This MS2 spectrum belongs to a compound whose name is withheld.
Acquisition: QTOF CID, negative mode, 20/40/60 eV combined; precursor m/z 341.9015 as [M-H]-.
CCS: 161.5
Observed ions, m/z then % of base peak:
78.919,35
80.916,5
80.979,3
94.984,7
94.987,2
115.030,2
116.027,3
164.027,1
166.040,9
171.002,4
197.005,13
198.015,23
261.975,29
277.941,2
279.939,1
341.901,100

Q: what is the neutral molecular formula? C10H6BrN3O2S2
What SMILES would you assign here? N#Cc1ccnc(NS(=O)(=O)c2ccc(Br)s2)c1
Which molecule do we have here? 5-bromo-N-(4-cyanopyridin-2-yl)thiophene-2-sulfonamide
